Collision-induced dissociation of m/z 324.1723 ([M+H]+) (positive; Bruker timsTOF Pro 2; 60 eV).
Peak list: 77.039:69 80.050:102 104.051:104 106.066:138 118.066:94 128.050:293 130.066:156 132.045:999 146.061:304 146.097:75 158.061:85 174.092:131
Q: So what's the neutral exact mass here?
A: 323.1634
Q: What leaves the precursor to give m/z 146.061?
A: C10H14N2O
Q: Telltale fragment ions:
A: 77.039 = phenyl
Q: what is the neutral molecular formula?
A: C19H21N3O2
Q: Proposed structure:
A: CC(NC(=O)CCC1Cc2ccccc2NC1=O)c1ccncc1
Q: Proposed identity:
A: 3-(2-oxo-1,2,3,4-tetrahydroquinolin-3-yl)-N-[1-(pyridin-4-yl)ethyl]propanamide
